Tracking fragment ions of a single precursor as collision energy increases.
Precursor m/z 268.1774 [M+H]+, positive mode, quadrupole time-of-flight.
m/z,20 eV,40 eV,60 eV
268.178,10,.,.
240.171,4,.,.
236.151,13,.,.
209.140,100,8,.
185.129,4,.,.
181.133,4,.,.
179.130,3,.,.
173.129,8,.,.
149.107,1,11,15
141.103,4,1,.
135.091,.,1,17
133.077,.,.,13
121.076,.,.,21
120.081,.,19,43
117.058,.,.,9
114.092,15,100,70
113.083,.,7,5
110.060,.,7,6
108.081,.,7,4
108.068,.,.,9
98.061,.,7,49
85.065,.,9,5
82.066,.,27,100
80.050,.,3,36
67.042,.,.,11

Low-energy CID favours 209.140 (C10H17N4O+), whereas high-energy CID favours 82.066 (C5H8N+).
1. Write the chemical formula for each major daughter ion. 236.151 C11H18N5O+, 209.140 C10H17N4O+, 149.107 C9H13N2+, 135.091 C8H11N2+, 133.077 C8H9N2+, 121.076 C7H9N2+, 120.081 C8H10N+, 114.092 C6H12NO+
2. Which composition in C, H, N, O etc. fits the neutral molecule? C12H21N5O2
3. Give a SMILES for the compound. CNC(=O)C1(COC)CCCN1Cc1cn(C)nn1
